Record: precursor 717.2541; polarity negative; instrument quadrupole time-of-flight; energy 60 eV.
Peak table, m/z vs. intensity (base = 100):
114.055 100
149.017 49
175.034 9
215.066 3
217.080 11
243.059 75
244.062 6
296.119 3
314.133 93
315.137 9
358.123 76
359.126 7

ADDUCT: [2M-H]-
FORMULA: C18H21N3O3S
FRAGMENTS: 358.123 C18H20N3O3S-, 314.133 C17H20N3OS-, 217.080 C12H13N2S-, 215.066 C12H11N2S-, 175.034 C9H7N2S-, 149.017 C7H5N2S-, 114.055 C5H8NO2-
RDBE: 10
SMILES: O=C(O)C1CCCN1C(=O)C1CCN(c2nc3ccccc3s2)CC1
